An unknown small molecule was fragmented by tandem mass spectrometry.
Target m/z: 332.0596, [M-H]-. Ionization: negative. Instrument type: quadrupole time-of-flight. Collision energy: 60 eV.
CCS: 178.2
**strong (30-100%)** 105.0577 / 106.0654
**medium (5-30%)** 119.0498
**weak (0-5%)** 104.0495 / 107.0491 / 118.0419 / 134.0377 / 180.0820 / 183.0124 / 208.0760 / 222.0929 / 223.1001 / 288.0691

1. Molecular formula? C16H15NO5S
2. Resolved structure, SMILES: Cc1cc(NS(=O)(=O)c2ccc3c(c2)CCO3)ccc1C(=O)O
